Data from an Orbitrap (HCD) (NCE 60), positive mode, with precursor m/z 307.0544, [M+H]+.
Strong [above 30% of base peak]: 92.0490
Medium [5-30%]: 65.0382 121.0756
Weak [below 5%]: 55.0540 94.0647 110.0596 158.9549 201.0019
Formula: C13H15BrN4
Smiles: Brc1cnn(CC2CN(Cc3cccnc3)C2)c1
